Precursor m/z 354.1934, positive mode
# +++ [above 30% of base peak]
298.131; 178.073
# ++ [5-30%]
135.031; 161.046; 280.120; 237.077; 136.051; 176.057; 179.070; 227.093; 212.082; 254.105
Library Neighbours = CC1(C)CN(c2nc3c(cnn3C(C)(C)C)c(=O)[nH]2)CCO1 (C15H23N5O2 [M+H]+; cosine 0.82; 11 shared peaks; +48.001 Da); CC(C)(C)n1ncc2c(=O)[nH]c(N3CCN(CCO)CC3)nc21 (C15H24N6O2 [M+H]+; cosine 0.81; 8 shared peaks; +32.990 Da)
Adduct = [M+H]+
Neutral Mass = 353.1852
Candidate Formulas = C19H23N5O2 (+2.7 ppm), C11H28ClN9S (-4.4 ppm), C14H24ClN9 (+5.1 ppm), C12H28FN7S2 (+8.4 ppm); 33 CHNOPSFCl formulas within 10 ppm
Formula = C19H23N5O2
Smiles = CC(C)(C)n1ncc2c(=O)[nH]c(N3CCOC(c4ccccc4)C3)nc21
Instrument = Bruker timsTOF Pro 2
Collision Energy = 40 eV
Ccs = 190.8
